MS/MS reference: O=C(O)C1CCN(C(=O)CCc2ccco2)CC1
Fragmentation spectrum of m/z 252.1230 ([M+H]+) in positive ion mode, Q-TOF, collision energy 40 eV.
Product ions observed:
intense (over 30%): 81.034 [C5H5O+]; 84.081 [C5H10N+]; 112.076 [C6H10NO+]; 130.086 [C6H12NO2+]. moderate (5 to 30%): 67.054 [C5H7+]; 94.065 [C6H8N+]; 95.049 [C6H7O+]. faint (up to 5%): 68.049 [C4H6N+]; 82.065 [C5H8N+]; 110.060 [C6H8NO+]; 128.071 [C6H10NO2+].
Collision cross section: 155.3
